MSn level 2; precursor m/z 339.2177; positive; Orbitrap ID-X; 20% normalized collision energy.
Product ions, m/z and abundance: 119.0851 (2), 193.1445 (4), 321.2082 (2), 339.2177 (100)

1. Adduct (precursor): [M+H]+
2. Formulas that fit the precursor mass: C10H24F2N10O (+0.5 ppm), C20H26N4O (-0.7 ppm), C12H30N6O3S (+1.2 ppm), C17H35FOS2 (-2.7 ppm); 12 CHNOPSFCl formulas within 5 ppm
3. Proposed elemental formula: C20H26N4O
4. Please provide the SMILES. CCC(C(=O)NCc1cc(C)nc(N2CCCC2)n1)c1ccccc1
